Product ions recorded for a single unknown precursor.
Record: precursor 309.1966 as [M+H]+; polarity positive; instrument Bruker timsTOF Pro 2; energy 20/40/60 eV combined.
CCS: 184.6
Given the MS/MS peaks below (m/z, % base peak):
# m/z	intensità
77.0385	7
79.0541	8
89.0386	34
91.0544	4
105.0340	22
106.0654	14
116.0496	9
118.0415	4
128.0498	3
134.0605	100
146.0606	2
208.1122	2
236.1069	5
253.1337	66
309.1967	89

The [M+H]+ assignment implies a neutral mass of 309.1966 - 1.0073 = 308.1893 Da.
Against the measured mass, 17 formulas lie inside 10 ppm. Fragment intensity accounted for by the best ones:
C12H26ClFN6 +0.6 ppm, 71%
C20H24N2O +1.5 ppm, 100%
C17H25FN2O2 -2.2 ppm, 73%
C13H21FN8 +6.5 ppm, 30%
C17H28N2OS -9.4 ppm, 73%
Given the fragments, C20H24N2O is the most plausible formula (+1.5 ppm; RDBE 10).
Fragment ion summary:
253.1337 C16H17N2O+, loss of butene (C4H8)
134.0605 C8H8NO+, loss of C12H17N
106.0654 C7H8N+, loss of C13H17NO
105.0340 C7H5O+, loss of C13H20N2; benzoyl
89.0386 C7H5+, loss of C13H20N2O
Substructure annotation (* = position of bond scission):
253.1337 *c1ccc2c(c1)CCN2C(=O)c1ccc(CN)cc1
134.0605 *C(=O)c1ccc(CN)cc1
106.0654 *c1ccc(CN)cc1
105.0340 *C(=O)c1ccc(*)cc1
The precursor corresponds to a C20H24N2O species with structure CC(C)(C)c1ccc2c(c1)CCN2C(=O)c1ccc(CN)cc1.
